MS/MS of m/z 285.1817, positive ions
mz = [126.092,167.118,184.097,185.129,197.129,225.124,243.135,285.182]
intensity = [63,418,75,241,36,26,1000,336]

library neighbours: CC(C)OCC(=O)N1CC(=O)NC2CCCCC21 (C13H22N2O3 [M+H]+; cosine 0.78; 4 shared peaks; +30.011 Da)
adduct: [M+H]+
candidate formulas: C17H23F3 (-2.7 ppm), C14H24N2O4 (+2.9 ppm), C14H27ClF2O (+9.1 ppm); 14 CHNOPSFCl formulas within 10 ppm
formula: C14H24N2O4
smiles: CNC(=O)C12CCOCC1CN(C(=O)COC(C)C)C2
name: (3aR,7aR)-N-methyl-2-[2-(propan-2-yloxy)acetyl]-octahydropyrano[3,4-c]pyrrole-7a-carboxamide
instrument: Bruker timsTOF Pro 2
collision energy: 20 eV
ccs: 167.6
